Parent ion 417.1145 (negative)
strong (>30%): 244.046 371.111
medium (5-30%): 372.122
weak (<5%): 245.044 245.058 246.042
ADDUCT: [M+HCOO]-
FORMULA: C16H24N2O4S2
GROUPS: amide; sulfonamide; piperidine; thiophene
SMILES: CC1CCN(S(=O)(=O)c2ccc(C(=O)NCC3(C)COC3)s2)CC1
NAME: N-[(3-methyloxetan-3-yl)methyl]-5-[(4-methylpiperidin-1-yl)sulfonyl]thiophene-2-carboxamide
INSTRUMENT: Bruker timsTOF Pro 2
COLLISION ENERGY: 20 eV
CCS: 267.9
